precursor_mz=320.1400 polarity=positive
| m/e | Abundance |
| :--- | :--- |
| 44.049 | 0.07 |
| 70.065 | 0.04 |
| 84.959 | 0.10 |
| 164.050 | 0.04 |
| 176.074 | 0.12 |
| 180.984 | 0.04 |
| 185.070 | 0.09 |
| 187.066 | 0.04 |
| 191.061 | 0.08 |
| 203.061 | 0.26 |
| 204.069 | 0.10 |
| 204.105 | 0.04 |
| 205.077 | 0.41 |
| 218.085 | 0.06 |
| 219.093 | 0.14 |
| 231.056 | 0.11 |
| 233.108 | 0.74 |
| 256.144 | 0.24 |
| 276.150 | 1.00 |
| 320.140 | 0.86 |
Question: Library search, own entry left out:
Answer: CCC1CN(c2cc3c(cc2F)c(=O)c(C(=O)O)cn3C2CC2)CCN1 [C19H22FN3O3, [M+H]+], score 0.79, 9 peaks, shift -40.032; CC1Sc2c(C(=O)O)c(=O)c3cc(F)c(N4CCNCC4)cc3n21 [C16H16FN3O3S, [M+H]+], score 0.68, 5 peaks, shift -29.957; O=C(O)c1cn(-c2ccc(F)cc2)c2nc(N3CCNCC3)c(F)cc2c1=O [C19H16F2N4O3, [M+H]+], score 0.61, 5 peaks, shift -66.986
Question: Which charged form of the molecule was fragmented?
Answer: [M+H]+
Question: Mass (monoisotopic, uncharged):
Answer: 319.1332
Question: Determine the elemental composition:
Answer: C16H18FN3O3
Question: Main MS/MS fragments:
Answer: 276.150 C15H19FN3O+, 256.144 C15H18N3O+, 233.108 C13H14FN2O+, 205.077 C11H10FN2O+, 203.061 C11H8FN2O+
Question: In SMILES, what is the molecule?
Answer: CCn1cc(C(=O)O)c(=O)c2cc(F)c(N3CCNCC3)cc21
Question: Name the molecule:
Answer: norfloxacin
Question: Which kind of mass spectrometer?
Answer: Orbitrap ID-X
Question: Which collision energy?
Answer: merged NCE 20/30/60
